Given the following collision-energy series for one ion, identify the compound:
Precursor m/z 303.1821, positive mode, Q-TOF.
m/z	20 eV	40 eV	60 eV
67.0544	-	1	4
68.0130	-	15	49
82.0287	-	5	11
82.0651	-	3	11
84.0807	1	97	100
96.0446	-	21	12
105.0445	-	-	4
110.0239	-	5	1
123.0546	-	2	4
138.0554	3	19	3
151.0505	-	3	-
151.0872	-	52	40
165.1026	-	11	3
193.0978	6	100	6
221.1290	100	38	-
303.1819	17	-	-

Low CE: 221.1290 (C12H17N2O2+) most intense. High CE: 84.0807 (C5H10N+) most intense.
{"adduct": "[M+H]+", "fragments": "221.1290 C12H17N2O2+, 193.0978 C10H13N2O2+, 165.1026 C9H13N2O+, 151.0872 C8H11N2O+, 138.0554 C7H8NO2+, 96.0446 C5H6NO+, 84.0807 C5H10N+, 82.0651 C5H8N+", "formula": "C16H22N4O2", "name": "3-ethyl-5-methyl-4-{2-[(4-methyl-1H-pyrazol-1-yl)methyl]pyrrolidine-1-carbonyl}-1,2-oxazole", "smiles": "CCc1noc(C)c1C(=O)N1CCCC1Cn1cc(C)cn1"}
